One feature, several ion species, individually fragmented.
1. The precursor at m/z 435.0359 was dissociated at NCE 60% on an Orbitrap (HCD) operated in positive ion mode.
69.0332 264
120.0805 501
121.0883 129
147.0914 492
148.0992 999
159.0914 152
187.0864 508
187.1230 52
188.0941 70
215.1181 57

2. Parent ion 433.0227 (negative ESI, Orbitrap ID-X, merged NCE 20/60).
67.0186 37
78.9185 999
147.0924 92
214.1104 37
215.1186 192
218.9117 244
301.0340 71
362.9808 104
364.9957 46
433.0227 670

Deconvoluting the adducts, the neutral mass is 434.0286 from 435.0359 as [M+H]+, 434.0300 from 433.0227 as [M-H]-.
FORMULA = C19H19BrN2O3S
FRAGMENTS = from the [M-H]- precursor, 362.9808 C15H12BrN2O2S-, 218.9117 C6H4BrO2S-, 215.1186 C13H15N2O-, 147.0924 C9H11N2-, 78.9185 Br-
SMILES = O=C(C1CC1)N1CCCc2ccc(NS(=O)(=O)c3ccc(Br)cc3)cc21
